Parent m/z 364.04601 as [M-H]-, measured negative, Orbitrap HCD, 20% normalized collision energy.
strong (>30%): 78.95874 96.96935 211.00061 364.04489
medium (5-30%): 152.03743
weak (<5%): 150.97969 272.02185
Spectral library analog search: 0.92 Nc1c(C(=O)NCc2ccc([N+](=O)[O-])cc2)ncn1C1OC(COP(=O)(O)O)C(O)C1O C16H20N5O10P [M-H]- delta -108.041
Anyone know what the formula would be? C10H13FN5O7P
Fragment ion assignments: 152.03743 C5H3FN5-; 96.96935 H2O4P-; 78.95874 O3P-
Which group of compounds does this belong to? Purine nucleotides / Purine ribonucleotides
Structure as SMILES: C(OP(=O)(O)O)C1OC(n2cnc3c(N)nc(F)nc32)C(O)C1O
Name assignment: fludarabine phosphate
